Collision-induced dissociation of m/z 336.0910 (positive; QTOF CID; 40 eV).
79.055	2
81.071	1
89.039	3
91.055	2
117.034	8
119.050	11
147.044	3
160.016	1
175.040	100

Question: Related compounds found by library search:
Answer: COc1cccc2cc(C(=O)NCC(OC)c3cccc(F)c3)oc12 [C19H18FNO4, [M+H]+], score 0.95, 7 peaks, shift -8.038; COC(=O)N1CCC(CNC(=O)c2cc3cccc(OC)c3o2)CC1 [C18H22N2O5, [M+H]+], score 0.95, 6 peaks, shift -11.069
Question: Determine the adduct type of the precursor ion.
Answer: [M+H]+
Question: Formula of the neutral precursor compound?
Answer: C16H17NO5S
Question: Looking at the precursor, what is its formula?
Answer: C16H18NO5S+
Question: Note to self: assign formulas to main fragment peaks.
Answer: 175.040 C10H7O3+, 119.050 C8H7O+, 117.034 C8H5O+, 89.039 C7H5+
Question: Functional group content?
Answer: amide, sulfone, methoxy, benzene ring, furan
Question: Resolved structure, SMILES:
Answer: COc1cccc2cc(C(=O)N3CC(C4CS(=O)(=O)C4)C3)oc12
Question: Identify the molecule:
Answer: 3-[1-(7-methoxy-1-benzofuran-2-carbonyl)azetidin-3-yl]-1lambda6-thietane-1,1-dione
